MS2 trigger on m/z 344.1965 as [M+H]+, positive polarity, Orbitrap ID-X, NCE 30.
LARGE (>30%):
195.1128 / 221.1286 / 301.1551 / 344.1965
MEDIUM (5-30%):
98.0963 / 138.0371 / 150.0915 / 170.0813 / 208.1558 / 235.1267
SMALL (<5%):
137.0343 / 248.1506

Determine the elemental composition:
C19H25N3O3
What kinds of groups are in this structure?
amide; methoxy; aniline nitrogen; benzene ring; piperazine
Enter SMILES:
COc1ccccc1N1CCN(C(=O)c2nc(C(C)C)oc2C)CC1
Substance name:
1-(2-METHOXYPHENYL)-4-[5-METHYL-2-(PROPAN-2-YL)-1,3-OXAZOLE-4-CARBONYL]PIPERAZINE
